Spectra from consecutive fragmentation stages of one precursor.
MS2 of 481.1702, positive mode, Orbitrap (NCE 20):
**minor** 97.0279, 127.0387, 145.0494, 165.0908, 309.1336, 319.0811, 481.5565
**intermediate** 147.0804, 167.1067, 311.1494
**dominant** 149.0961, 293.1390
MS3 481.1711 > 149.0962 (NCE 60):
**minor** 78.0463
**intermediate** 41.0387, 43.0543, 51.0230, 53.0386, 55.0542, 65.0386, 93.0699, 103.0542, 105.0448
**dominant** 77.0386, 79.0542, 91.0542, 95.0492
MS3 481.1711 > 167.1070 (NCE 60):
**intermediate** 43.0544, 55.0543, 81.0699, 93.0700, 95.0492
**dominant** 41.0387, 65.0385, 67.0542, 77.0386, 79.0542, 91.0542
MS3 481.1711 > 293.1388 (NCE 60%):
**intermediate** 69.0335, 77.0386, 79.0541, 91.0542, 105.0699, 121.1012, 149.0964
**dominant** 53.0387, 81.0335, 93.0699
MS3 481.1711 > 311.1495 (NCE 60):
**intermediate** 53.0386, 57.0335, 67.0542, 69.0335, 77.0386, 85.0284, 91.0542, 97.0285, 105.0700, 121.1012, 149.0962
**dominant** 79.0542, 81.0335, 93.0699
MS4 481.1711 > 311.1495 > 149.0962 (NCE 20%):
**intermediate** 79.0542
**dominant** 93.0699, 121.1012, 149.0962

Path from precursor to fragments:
C23H29O11+ -(C13H16O10)-> C10H13O+
C23H29O11+ -(C13H14O9)-> C10H15O2+
C23H29O11+ -(C7H8O6)-> C16H21O5+
C23H29O11+ -(C7H6O5)-> C16H23O6+ -(C6H10O5)-> C10H13O+
Q: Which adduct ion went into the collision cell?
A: [M+H-H2O]+
Q: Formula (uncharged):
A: C23H30O12
Q: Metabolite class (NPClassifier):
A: Shikimates and Phenylpropanoids; Phenolic acids (C6-C1)
Q: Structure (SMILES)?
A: CC(C)(O)C1CC=C(C(=O)OCC2OC(Oc3cc(C(=O)O)cc(O)c3O)C(O)C(O)C2O)CC1
Q: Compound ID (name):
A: cypellocarpin A
Q: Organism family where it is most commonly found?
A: Myrtaceae
